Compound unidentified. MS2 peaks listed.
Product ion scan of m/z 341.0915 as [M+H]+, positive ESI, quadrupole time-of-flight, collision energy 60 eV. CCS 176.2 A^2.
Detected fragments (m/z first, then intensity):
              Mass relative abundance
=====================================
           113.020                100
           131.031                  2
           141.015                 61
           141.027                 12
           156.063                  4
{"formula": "C16H12F4N2O2", "smiles": "CNC(=O)C(NC(=O)c1cc(F)cc(F)c1)c1ccc(F)c(F)c1"}
